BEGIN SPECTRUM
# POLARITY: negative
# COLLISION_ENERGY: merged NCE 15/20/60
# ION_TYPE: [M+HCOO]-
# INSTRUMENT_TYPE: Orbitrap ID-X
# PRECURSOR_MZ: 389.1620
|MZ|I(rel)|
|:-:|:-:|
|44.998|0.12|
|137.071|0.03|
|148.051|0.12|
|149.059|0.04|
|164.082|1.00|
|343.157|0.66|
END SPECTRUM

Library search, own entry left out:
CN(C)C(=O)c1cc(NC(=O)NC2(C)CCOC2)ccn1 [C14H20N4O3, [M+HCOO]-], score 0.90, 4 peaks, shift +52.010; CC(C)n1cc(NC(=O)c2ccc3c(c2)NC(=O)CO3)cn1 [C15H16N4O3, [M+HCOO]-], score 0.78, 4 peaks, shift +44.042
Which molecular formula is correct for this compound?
C18H21FN4O2
Precursor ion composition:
C19H22FN4O4-
Mass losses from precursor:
CH2O2 (formic acid from the adduct) to 343.157
Write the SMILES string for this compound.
Cc1cc(F)ccc1C(C)NC(=O)Nc1ccc(C(=O)N(C)C)cn1
Compound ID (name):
6-({[(1R)-1-(4-fluoro-2-methylphenyl)ethyl]carbamoyl}amino)-N,N-dimethylpyridine-3-carboxamide
